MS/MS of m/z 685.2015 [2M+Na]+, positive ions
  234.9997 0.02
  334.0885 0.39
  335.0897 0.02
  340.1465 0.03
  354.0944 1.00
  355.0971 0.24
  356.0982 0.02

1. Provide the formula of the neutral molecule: C15H19F2NO3S
2. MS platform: Bruker timsTOF Pro 2
3. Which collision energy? 60 eV
4. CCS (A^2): 249.2
